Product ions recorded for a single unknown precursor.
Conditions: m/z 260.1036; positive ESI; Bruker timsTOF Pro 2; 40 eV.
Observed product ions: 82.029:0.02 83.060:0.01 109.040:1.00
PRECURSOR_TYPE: [M+H]+
Monoisotopic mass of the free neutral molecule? 259.0957
Anyone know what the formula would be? C13H13N3O3
Molecule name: methyl 4-(1-methyl-1H-pyrazole-4-amido)benzoate
Elucidated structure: COC(=O)c1ccc(NC(=O)c2cnn(C)c2)cc1
